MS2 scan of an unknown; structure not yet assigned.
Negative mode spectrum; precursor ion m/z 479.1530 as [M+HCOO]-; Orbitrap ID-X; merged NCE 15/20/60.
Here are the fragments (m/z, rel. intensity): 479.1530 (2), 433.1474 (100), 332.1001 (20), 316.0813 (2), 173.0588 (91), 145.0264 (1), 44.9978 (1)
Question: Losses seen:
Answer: CH2O2 (formic acid from the adduct) to 433.1474
Question: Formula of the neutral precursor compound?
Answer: C21H21F3N4O3
Question: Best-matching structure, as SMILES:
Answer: N(Cc1cccc(C(F)(F)F)c1)c1ccc2nc(C)c(=O)n(CCNC(=O)CO)c2c1
